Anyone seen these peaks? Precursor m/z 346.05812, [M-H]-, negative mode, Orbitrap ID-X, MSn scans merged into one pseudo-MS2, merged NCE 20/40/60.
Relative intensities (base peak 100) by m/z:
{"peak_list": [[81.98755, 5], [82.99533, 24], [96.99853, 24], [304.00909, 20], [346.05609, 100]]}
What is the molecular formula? C17H17NO3S2. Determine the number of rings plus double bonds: 10. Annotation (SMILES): CC1CCc2oc3ccc(NS(=O)(=O)c4cccs4)cc3c2C1.
